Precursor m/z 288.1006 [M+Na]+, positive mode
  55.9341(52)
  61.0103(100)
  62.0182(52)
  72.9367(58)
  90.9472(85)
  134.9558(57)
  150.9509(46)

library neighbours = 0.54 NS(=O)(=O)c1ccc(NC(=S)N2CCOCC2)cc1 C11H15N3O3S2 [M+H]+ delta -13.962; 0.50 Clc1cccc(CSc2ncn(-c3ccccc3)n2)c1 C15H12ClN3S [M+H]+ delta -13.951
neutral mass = 265.1114
formula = C14H16FNO3
instrument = Orbitrap ID-X
collision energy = 60% (normalized)
